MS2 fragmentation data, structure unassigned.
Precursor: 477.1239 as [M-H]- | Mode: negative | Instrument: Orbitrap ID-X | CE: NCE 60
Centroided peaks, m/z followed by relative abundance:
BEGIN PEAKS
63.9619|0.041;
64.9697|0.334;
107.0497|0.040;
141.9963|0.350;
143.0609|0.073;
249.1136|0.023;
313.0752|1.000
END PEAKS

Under [M-H]-, neutral M equals 477.1239 + 1.0073 = 478.1312 Da.
Candidate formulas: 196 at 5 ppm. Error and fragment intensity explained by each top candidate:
C24H22N4O5S +0.2 ppm, 100%
C16H23F5N4O5S +0.5 ppm, 100%
C22H24F2N4O2S2 +0.6 ppm, 100%
C13H27FN6O8S2 -0.8 ppm, 100%
Parsimony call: C24H22N4O5S (+0.2 ppm, RDBE 16) beats C16H23F5N4O5S, which covers the fragments equally but needs more heteroatom kinds.
Peak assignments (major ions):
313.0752 C15H13N4O2S-, loss of C9H8O3
141.9963 C5H4NO2S-, loss of C19H17N3O3
107.0497 C7H7O-, loss of C17H14N4O4S
64.9697 HO2S-, loss of C24H20N4O3
63.9619 O2S-, loss of C24H21N4O3
Observed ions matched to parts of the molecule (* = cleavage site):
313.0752 *N(Cc1ccc(-n2cccn2)cc1)S(=O)(=O)c1cccnc1
141.9963 *S(=O)(=O)c1cccnc1
Matched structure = Taprenepag, C24H22N4O5S, O(CC(=O)O)c1cccc(CN(Cc2ccc(-n3cccn3)cc2)S(=O)(=O)c2cccnc2)c1
Which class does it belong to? Pyrazoles
